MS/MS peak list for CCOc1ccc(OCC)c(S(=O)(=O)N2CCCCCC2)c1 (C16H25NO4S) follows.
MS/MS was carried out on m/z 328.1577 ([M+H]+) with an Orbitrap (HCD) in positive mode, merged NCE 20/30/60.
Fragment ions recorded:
328.1577 = 999 <C16H26NO4S+>
300.1266 = 108 <C14H22NO4S+>
247.0637 = 40
185.0267 = 431 <C8H9O3S+>
165.0910 = 101 <C10H13O2+>
156.9952 = 174
137.0596 = 368 <C8H9O2+>
129.0002 = 122 <C5H5O2S+>
125.0230 = 74
119.0489 = 50 <C8H7O+>
109.0645 = 109 <C7H9O+>
109.0281 = 78
100.1119 = 91 <C6H14N+>
99.1041 = 59 <C6H13N+>
98.0962 = 479 <C6H12N+>
91.0539 = 115 <C7H7+>
81.0695 = 178 <C6H9+>
79.0539 = 42 <C6H7+>
70.0648 = 186 <C4H8N+>
57.0571 = 74 <C3H7N+>
